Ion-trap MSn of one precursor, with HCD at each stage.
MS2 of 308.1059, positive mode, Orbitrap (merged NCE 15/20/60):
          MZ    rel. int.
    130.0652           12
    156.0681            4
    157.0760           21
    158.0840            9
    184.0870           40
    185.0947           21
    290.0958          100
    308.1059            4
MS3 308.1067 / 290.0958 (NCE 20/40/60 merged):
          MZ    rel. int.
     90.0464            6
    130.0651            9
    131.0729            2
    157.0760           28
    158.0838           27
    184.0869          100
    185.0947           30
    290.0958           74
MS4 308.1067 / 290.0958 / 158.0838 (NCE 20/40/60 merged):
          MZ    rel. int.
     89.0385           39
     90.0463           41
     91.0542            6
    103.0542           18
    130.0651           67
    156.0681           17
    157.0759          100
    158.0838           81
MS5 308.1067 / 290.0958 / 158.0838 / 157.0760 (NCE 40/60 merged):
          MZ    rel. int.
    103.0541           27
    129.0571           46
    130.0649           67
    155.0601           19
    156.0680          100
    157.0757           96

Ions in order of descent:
C14H18N3O3S+, minus H2O gives C14H16N3O2S+, minus C4H6NO2S gives C10H10N2+, minus H gives C10H9N2+
ADDUCT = [M+H]+
FORMULA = C14H17N3O3S
SMILES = O=S(=O)(NCC(O)c1ccc(-n2cccn2)cc1)C1CC1
NAME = N-{2-hydroxy-2-[4-(1H-pyrazol-1-yl)phenyl]ethyl}cyclopropanesulfonamide
